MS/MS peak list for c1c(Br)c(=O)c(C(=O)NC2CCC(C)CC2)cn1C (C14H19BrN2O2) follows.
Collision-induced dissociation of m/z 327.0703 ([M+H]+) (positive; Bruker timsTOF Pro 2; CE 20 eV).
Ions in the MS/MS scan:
97.1016;2 / 212.9664;32 / 213.9503;55 / 230.9767;100 / 231.9754;10 / 327.0709;73
CCS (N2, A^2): 173.2
